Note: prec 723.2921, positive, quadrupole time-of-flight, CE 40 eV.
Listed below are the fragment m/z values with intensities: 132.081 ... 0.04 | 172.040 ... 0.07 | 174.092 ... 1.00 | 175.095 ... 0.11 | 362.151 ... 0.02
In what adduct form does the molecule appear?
[2M+H]+
What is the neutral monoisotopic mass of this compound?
361.1426
Which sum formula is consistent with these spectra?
C21H19N3O3
Major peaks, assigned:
174.092 C11H12NO+; 172.040 C10H6NO2+; 132.081 C9H10N+
Double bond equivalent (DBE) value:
14
What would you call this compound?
N-(1-acetyl-1,2,3,4-tetrahydroquinolin-4-yl)-1-oxo-1,2-dihydroisoquinoline-4-carboxamide
Report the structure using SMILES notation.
c1cccc2c1N(C(C)=O)CCC2NC(=O)c1c[nH]c(=O)c2ccccc12
